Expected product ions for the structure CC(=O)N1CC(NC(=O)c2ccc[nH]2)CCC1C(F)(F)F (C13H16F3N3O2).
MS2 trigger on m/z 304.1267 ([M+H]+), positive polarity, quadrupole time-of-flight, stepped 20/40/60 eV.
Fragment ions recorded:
94.029;1000 [C5H4NO+], 132.062;21 [C6H8F2N+], 152.069;499 [C6H9F3N+], 169.095;105 [C6H12F3N2+], 193.095;21 [C8H12F3N2+], 194.080;39 [C8H11F3NO+], 195.075;41 [C7H10F3N2O+], 211.106;30 [C8H14F3N2O+], 262.117;416 [C11H15F3N3O+], 304.128;442 [C13H17F3N3O2+]
